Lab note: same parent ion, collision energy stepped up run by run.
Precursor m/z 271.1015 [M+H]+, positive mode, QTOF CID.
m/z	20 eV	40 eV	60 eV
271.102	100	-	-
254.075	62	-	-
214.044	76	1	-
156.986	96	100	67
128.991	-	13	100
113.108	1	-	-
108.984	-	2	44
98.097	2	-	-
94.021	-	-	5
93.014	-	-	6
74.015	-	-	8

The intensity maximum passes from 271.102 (C13H17ClFN2O+) at low energy to 128.991 (C6H3ClF+) at high energy.
1. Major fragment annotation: 254.075 C13H14ClFNO+; 214.044 C10H10ClFNO+; 156.986 C7H3ClFO+; 128.991 C6H3ClF+; 108.984 C6H2Cl+
2. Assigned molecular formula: C13H16ClFN2O
3. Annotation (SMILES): CC1CN(C(=O)c2c(F)cccc2Cl)CC(C)N1
